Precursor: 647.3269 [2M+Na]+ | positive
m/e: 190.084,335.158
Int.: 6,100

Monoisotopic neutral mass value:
312.1685
Top-ranked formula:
C15H24N2O5
Connectivity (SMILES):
O=C(O)CC1COCCN1C(=O)CN1CCCCCCC1=O
Instrument:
Bruker timsTOF Pro 2
Energy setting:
40 eV
CCS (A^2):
247.0
